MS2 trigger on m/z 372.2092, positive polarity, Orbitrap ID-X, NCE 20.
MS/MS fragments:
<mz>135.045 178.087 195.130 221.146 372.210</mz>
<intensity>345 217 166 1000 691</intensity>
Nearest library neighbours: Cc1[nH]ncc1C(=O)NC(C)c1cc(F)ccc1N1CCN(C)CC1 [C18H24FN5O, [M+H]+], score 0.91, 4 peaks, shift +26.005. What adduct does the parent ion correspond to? [M+H]+. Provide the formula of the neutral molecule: C21H26FN3O2. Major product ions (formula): 221.146 C13H18FN2+; 195.130 C11H16FN2+; 178.087 C10H12NO2+; 135.045 C8H7O2+. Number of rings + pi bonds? 10. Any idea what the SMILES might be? COc1ccccc1C(=O)NC(C)c1cc(F)ccc1N1CCN(C)CC1. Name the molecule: N-{1-[5-fluoro-2-(4-methylpiperazin-1-yl)phenyl]ethyl}-2-methoxybenzamide.
